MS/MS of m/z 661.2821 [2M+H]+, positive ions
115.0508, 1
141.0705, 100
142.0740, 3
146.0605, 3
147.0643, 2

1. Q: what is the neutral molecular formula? C21H18N2O2
2. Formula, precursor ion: C42H37N4O4+
3. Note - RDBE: 14
4. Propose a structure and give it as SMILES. c12ccccc1NC(=O)CC2C(=O)NCc1ccc2ccccc2c1
5. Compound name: N-[(naphthalen-2-yl)methyl]-2-oxo-1,2,3,4-tetrahydroquinoline-4-carboxamide
6. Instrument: Bruker timsTOF Pro 2
7. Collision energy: 60 eV
8. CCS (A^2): 240.4
